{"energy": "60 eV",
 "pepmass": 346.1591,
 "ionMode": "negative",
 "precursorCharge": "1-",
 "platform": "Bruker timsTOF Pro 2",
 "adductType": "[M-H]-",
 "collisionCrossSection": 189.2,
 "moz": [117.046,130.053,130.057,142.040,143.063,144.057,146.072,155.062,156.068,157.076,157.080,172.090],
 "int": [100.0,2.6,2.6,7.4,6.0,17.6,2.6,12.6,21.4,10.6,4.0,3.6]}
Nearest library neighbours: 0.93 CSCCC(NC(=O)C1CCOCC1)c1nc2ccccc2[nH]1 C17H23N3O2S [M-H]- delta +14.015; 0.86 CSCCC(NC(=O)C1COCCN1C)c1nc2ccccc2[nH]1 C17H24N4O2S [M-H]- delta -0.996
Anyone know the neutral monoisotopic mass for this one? 347.1667
Top-ranked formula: C18H25N3O2S
Top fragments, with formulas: 157.076 C10H9N2-, 156.068 C10H8N2-, 155.062 C10H7N2-, 144.057 C8H6N3-, 117.046 C7H5N2-
Candidate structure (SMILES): CSCCC(NC(=O)CCC1CCCO1)c1nc2ccccc2[nH]1
Name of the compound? N-[(1S)-1-(1H-1,3-benzodiazol-2-yl)-3-(methylsulfanyl)propyl]-3-(oxolan-2-yl)propanamide
